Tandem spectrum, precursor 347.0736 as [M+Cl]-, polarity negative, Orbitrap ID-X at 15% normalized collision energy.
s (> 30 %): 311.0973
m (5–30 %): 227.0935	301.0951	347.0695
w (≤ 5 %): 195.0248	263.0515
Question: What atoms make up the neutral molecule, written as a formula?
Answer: C16H16N4OS
Question: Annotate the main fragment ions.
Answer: 311.0973 C16H15N4OS-, 263.0515 C15H9N3S-, 227.0935 C12H11N4O-
Question: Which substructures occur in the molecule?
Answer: alcohol; pyridine; thiophene; pyrimidine
Question: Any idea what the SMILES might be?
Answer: OC(CNc1ncnc2ncccc12)(c1cccs1)C1CC1
